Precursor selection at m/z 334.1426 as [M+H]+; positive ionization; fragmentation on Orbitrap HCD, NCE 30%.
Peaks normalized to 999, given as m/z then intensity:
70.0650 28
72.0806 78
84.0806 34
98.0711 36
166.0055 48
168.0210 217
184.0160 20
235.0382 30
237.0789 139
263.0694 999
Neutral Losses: C4H9N (pyrrolidine) to 263.0694
Formula: C16H20ClN5O
Smiles: CCn1ncnc1CNc1ccc(Cl)cc1C(=O)N1CCCC1
